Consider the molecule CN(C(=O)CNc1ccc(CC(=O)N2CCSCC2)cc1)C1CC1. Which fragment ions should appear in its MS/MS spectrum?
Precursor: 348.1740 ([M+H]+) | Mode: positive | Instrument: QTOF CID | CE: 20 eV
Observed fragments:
large (above 30% of base peak) | 249.1060, 348.1753, 217.1341
medium (5-30%) | 245.1297
small (below 5%) | 104.0531
